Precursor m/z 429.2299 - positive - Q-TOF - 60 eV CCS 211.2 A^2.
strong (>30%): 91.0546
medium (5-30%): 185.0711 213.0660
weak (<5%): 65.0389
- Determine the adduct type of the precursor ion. [M+H]+
- Anyone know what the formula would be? C26H28N4O2
- Identify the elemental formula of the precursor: C26H29N4O2+
- Can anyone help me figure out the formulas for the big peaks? 213.0660 C12H9N2O2+; 185.0711 C11H9N2O+; 91.0546 C7H7+
- Calc. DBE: 15
- Connectivity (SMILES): O=C(c1ccc2c(=O)n3c(nc2c1)CCC3)N1CCC2(CCN(Cc3ccccc3)C2)C1
- Exam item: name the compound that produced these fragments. 6-{7-benzyl-2,7-diazaspiro[4.4]nonane-2-carbonyl}-1H,2H,3H,9H-pyrrolo[2,1-b]quinazolin-9-one
